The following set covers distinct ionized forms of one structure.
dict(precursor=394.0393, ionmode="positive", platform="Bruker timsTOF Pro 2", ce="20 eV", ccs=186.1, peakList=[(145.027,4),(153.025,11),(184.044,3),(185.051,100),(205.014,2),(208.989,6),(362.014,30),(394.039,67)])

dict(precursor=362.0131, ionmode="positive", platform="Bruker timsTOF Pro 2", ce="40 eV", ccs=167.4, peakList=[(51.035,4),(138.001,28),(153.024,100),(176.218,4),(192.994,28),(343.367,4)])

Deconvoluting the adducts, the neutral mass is 393.0320 from 394.0393 as [M+H]+, 393.0320 from 362.0131 as [M+H-CH3OH]+.
1. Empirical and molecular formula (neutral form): C15H14F3NO4S2
2. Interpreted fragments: from the [M+H-CH3OH]+ precursor, 192.994 C7H4F3OS+; 153.024 C7H7NOS+
3. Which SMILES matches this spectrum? S(=O)(=O)(Nc1sc(C)c(C)c1C(=O)OC)c1ccccc1C(F)(F)F
